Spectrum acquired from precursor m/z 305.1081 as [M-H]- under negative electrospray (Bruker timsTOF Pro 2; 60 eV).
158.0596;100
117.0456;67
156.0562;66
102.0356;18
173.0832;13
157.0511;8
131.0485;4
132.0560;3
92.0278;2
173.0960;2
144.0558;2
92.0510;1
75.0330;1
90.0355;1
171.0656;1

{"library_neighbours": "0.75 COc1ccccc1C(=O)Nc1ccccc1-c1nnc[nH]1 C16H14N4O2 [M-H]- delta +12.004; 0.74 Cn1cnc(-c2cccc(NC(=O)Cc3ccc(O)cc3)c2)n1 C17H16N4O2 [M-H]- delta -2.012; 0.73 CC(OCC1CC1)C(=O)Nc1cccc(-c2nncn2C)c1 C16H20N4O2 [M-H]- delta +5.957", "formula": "C14H18N4O2S", "smiles": "N(c1ccccc1-c1nncn1C)S(=O)(=O)CC1CCC1"}
